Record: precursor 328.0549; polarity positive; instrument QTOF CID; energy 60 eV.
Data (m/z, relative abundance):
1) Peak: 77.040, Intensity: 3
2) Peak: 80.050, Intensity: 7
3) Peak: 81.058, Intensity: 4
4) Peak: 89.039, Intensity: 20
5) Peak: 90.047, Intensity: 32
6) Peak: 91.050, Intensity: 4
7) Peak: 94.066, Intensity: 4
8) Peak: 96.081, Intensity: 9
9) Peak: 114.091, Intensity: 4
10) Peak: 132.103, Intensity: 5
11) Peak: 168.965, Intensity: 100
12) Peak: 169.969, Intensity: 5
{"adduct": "[M+H]+", "formula": "C14H18BrNO3", "smiles": "O=C(Cc1cccc(Br)c1)N1CC(CO)CC1CO", "name": "1-[2,4-bis(hydroxymethyl)pyrrolidin-1-yl]-2-(3-bromophenyl)ethan-1-one"}
